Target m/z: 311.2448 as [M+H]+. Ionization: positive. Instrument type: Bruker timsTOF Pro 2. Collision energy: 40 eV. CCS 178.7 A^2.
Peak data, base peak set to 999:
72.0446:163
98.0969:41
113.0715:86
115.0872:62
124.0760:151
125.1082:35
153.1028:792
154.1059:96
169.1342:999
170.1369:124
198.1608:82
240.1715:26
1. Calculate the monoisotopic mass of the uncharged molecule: 310.2369
2. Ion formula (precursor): C16H31N4O2+
3. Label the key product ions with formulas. 169.1342 C9H17N2O+, 153.1028 C8H13N2O+, 72.0446 C3H6NO+
4. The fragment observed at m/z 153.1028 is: C8H13N2O+
5. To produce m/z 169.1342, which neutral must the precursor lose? C7H14N2O
6. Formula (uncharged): C16H30N4O2
7. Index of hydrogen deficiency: 4
8. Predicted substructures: amide; tertiary amine; urea; piperidine; piperazine
9. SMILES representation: CN(C)C(=O)N1CCN(CC(=O)N2CCCCC2)C(C)(C)C1
